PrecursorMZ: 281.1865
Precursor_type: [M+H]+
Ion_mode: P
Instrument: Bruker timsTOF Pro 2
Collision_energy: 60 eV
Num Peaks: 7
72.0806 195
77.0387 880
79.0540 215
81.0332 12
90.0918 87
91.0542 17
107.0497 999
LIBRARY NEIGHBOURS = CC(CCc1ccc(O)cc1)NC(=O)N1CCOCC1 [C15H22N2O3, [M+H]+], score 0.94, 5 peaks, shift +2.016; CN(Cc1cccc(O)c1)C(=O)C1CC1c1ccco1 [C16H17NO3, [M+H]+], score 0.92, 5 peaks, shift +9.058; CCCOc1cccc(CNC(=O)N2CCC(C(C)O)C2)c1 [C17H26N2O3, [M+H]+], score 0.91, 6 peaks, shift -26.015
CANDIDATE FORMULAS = C8H24N8OS (-0.6 ppm), C15H24N2O3 (+1.9 ppm), C10H25ClN6O (+4.9 ppm), C13H21FN6 (-7.0 ppm); 12 CHNOPSFCl formulas within 10 ppm
FORMULA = C15H24N2O3
FRAGMENTS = 107.0497 C7H7O+, 90.0918 C4H12NO+, 79.0540 C6H7+, 77.0387 C6H5+, 72.0806 C4H10N+
RDBE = 5
GROUPS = alcohol; urea; benzene ring
SMILES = CC(C)Oc1cccc(CNC(=O)N(C)C(C)CO)c1
